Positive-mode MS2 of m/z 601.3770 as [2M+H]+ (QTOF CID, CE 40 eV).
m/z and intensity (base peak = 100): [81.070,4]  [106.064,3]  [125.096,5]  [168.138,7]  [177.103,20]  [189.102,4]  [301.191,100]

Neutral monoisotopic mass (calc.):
300.1838
State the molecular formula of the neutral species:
C18H24N2O2
Total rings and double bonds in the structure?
8
SMILES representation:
O=C1C(NC2CCCC3OCCC23)CCN1c1ccccc1
